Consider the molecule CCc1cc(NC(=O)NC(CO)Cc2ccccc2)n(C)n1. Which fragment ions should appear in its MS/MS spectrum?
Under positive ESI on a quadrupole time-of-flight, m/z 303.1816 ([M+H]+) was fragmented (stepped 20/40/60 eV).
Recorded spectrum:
strong (>30%): 126.1033 [C6H12N3+] 152.0827 [C7H10N3O+]
medium (5-30%): 96.0564 [C4H6N3+] 98.0720 [C4H8N3+] 111.0799 124.0514 [C5H6N3O+] 303.1821 [C16H23N4O2+]
weak (<5%): 81.0456 [C4H5N2+] 91.0551 [C7H7+] 97.0638 117.0709 [C9H9+]
Ion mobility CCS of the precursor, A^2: 176.2
